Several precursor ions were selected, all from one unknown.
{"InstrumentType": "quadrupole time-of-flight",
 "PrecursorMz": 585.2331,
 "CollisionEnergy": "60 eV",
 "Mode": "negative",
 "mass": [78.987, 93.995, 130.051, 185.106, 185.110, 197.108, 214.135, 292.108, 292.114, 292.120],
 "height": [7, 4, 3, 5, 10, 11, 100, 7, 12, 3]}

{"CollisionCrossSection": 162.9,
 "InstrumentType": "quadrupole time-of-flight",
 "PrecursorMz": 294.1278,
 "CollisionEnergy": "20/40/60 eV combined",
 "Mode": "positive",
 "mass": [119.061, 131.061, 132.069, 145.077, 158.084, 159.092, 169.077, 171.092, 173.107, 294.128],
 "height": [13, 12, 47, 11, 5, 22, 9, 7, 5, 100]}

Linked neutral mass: 293.1202 from 585.2331 as [2M-H]-, 293.1205 from 294.1278 as [M+H]+
Composition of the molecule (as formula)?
C14H19N3O2S
Annotate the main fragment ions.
from the [2M-H]- precursor, 214.135 C13H16N3-, 197.108 C13H13N2-, 185.110 C12H13N2-, 78.987 CH3O2S-
Elucidated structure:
CS(=O)(=O)N1CCC(Cc2nc3ccccc3[nH]2)CC1
